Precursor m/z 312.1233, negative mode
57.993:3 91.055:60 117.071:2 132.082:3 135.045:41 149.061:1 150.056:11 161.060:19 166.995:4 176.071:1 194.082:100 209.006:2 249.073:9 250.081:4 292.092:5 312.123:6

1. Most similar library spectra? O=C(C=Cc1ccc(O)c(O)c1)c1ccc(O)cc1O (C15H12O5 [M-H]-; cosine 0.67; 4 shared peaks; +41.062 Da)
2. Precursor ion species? [M-H]-
3. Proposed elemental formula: C18H19NO4
4. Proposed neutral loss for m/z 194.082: C8H6O
5. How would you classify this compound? Phenylpropanoids and polyketides / Phenylpropanoic acids
6. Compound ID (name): CPA inhibitor
7. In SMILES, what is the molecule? O=C(O)C(Cc1ccccc1)CN(O)C(=O)Cc1ccccc1
8. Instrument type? Orbitrap ID-X
9. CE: NCE 20
